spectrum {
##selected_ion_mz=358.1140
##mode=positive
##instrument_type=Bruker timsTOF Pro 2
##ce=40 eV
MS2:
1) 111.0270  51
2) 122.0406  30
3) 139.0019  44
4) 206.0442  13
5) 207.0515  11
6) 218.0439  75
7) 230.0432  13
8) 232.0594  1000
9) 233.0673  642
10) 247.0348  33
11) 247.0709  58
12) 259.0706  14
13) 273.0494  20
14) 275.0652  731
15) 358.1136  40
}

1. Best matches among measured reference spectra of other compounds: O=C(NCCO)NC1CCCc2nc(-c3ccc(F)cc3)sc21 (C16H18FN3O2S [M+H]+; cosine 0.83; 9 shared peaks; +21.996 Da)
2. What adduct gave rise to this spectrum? [M+H]+
3. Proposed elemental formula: C17H16FN5OS
4. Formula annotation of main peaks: 275.0652 C14H12FN2OS+, 247.0709 C13H12FN2S+, 247.0348 C12H8FN2OS+, 233.0673 C13H12FNS+, 232.0594 C13H11FNS+, 218.0439 C12H9FNS+
5. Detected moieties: amide; benzene ring; thiazole; aryl fluoride
6. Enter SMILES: Cc1n[nH]nc1C(=O)NC1CCCc2nc(-c3ccc(F)cc3)sc21
7. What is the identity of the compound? N-[2-(4-fluorophenyl)-4,5,6,7-tetrahydro-1,3-benzothiazol-7-yl]-5-methyl-2H-1,2,3-triazole-4-carboxamide
